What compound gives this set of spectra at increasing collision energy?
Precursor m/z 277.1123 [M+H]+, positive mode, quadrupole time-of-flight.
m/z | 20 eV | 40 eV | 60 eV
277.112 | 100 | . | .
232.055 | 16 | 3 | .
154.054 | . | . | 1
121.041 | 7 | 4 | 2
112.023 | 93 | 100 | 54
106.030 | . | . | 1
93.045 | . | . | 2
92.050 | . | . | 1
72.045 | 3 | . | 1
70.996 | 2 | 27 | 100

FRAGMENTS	232.055 C11H10N3OS+; 112.023 C5H6NS+
FORMULA	C13H16N4OS
SMILES	Cc1nc(CNc2ccc(C(=O)N(C)C)cn2)cs1
